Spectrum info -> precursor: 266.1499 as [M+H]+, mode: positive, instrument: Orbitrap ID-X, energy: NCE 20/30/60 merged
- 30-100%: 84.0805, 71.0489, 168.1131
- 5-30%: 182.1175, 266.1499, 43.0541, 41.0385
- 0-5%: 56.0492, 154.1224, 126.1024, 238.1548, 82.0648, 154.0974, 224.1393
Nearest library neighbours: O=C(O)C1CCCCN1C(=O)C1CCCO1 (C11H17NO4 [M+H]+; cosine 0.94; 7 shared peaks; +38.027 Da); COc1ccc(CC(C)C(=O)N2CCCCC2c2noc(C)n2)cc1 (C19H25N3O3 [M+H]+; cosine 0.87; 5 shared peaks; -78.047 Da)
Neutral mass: 265.1426
Identify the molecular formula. C13H19N3O3
Double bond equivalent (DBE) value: 6
Which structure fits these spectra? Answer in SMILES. Cc1nc(C2CCCCN2C(=O)C2CCCO2)no1
